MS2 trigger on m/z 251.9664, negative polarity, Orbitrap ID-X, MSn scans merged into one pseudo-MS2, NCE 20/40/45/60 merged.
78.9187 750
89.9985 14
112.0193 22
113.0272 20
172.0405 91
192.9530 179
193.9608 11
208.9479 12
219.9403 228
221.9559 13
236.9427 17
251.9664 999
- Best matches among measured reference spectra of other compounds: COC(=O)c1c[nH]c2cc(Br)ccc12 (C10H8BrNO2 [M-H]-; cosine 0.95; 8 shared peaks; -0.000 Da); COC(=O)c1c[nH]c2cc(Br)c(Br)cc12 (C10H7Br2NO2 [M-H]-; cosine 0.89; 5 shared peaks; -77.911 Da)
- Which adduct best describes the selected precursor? [M-H]-
- If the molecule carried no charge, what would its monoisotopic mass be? 252.9738
- Chemical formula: C10H8BrNO2
- Identify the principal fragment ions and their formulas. 219.9403 C9H3BrNO-, 192.9530 C8H4BrN-, 78.9187 Br-
- Detected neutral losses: CH4O (methanol) to 219.9403
- RDB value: 7
- Any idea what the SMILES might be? COC(=O)c1c[nH]c2ccc(Br)cc12
